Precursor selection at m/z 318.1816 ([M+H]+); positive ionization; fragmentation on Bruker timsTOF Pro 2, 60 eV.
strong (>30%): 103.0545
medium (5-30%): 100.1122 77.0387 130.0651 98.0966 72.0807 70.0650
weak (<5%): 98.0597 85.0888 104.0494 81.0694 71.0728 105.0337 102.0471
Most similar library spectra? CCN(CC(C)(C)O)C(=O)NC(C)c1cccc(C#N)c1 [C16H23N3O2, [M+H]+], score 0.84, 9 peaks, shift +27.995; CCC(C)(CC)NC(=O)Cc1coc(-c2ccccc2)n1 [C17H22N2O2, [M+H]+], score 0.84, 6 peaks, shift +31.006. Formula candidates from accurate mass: C8H25FN7O3P (+0.9 ppm), C17H23N3O3 (+1.2 ppm), C12H23F4N3O2 (+5.3 ppm); 22 CHNOPSFCl formulas within 10 ppm. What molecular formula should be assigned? C17H23N3O3. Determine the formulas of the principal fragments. 130.0651 C9H8N+, 100.1122 C6H14N+, 98.0966 C6H12N+, 77.0387 C6H5+, 72.0807 C4H10N+, 70.0650 C4H8N+. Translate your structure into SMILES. CCN(CC(C)(C)O)C(=O)NCc1coc(-c2ccccc2)n1.
